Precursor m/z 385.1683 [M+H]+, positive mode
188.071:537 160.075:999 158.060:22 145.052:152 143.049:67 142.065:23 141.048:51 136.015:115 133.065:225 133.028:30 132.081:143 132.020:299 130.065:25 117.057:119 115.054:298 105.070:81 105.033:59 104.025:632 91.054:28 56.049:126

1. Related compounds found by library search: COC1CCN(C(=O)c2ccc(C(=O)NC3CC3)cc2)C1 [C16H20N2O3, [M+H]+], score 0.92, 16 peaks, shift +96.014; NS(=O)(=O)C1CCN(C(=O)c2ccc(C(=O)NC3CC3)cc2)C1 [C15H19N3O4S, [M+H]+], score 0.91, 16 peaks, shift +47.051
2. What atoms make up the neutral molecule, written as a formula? C20H24N4O2S
3. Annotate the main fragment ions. 188.071 C11H10NO2+; 160.075 C10H10NO+; 145.052 C9H7NO+; 132.081 C9H10N+; 56.049 C3H6N+
4. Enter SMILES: Cc1csc(N2CCN(C(=O)c3ccc(C(=O)NC4CC4)cc3)CC2C)n1
5. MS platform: Orbitrap ID-X
6. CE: 60% (normalized)
